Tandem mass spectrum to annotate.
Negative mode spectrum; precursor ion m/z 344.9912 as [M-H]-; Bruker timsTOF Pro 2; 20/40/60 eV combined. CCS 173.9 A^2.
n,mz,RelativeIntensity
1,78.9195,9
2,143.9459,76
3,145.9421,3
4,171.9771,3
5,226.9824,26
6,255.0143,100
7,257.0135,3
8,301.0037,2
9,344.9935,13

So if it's [M-H]-, the molecule itself is 344.9912 + 1.0073 = 345.9985 Da.
The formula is C12H15BrN2O3S (-0.6 ppm, RDBE 6).
Fragment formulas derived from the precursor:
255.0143 C10H12BrN2O-, loss of C2H2O2S
226.9824 C8H8BrN2O-, loss of C4H6O2S
143.9459 C4H3BrN-, loss of C8H11NO3S
78.9195 Br-, loss of C12H14N2O3S; bromide
The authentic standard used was 3-(4-bromo-1-ethyl-1H-pyrrole-2-amido)thiolane-3-carboxylic acid, C12H15BrN2O3S, SMILES CCn1cc(Br)cc1C(=O)NC1(C(=O)O)CCSC1.
